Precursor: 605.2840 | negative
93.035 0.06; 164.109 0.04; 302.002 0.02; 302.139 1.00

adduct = [2M-H]-
formula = C17H21NO4
groups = carboxylic acid, amide, benzene ring
smiles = CC(COc1ccccc1)(NC(=O)C1CC1C1CC1)C(=O)O
instrument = Bruker timsTOF Pro 2
collision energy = 20 eV
